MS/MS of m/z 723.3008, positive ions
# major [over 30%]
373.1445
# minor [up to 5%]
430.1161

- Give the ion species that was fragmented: [2M+Na]+
- From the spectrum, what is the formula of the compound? C17H20F2N4O2
- MS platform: Bruker timsTOF Pro 2
- Which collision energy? 40 eV
- CCS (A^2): 249.1
